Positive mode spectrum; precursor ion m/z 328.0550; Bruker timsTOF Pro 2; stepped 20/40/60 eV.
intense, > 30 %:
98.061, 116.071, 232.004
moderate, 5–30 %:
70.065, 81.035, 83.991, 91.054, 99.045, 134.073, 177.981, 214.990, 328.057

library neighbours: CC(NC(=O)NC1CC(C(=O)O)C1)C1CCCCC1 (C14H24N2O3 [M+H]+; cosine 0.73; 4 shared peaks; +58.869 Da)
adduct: [M+H]+
neutral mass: 327.0470
formula: C14H18BrNO3
smiles: CC(CO)(NC(=O)C1CC(O)C1)c1cccc(Br)c1
